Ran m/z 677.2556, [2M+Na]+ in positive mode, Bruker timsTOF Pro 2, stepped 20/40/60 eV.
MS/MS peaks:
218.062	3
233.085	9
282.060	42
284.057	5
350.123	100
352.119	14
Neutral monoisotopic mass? 327.1327. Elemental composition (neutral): C16H25NO2S2. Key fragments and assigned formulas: 350.123 C16H25NNaO2S2+, 282.060 C11H17NNaO2S2+. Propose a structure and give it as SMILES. CC(C)(C)C(NC(=O)CS(=O)C1CCCC1)c1cccs1.
